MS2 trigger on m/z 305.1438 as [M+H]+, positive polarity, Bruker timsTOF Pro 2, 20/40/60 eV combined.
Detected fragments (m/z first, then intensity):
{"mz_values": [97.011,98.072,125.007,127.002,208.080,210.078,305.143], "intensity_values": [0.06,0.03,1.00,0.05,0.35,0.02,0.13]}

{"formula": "C15H20N4OS", "fragments": "208.080 C11H14NOS+, 125.007 C6H5OS+, 98.072 C4H8N3+, 97.011 C5H5S+", "smiles": "Cc1nc(C)n(C2CCCN(C(=O)c3sccc3C)C2)n1"}
